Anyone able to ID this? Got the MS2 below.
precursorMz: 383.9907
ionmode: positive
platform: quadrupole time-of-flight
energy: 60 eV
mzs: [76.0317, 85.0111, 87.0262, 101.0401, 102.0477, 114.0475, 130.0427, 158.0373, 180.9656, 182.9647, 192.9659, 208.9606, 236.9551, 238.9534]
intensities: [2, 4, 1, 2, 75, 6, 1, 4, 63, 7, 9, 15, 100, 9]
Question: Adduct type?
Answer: [M+H]+
Question: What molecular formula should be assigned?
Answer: C15H14BrNO4S
Question: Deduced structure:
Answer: Cc1c(C(=O)NC2(C(=O)O)CCSC2)oc2ccc(Br)cc12
